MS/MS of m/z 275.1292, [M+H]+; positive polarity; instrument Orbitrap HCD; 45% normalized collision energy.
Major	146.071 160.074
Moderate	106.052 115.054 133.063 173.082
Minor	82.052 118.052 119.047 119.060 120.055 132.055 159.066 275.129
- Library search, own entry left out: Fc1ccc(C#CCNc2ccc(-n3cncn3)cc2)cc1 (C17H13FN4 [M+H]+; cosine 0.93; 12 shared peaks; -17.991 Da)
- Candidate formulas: C17H14N4 (+0.3 ppm), C7H12F2N10 (+1.7 ppm), C14H23FS2 (-2.2 ppm), C10H20F2O6 (-3.2 ppm); 12 CHNOPSFCl formulas within 5 ppm
- Which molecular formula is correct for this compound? C17H14N4
- Precursor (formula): C17H15N4+
- Which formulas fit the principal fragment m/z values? 160.074 C8H8N4+, 146.071 C8H8N3+, 115.054 C9H7+
- What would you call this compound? N-(3-phenylprop-2-yn-1-yl)-4-(1H-1,2,4-triazol-1-yl)aniline
- What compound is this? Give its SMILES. C(#Cc1ccccc1)CNc1ccc(-n2cncn2)cc1
